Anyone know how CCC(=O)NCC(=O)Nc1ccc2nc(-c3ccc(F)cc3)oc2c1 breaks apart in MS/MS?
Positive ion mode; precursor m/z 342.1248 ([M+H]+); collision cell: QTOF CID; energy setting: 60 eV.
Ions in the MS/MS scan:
[80.0500,49]
[92.0501,25]
[106.0295,19]
[122.0407,18]
[123.0248,20]
[184.0569,16]
[185.0639,20]
[199.0671,8]
[201.0591,11]
[212.0512,15]
[213.0590,58]
[228.0702,17]
[229.0782,61]
[239.0629,9]
[241.0778,100]
[255.0568,34]
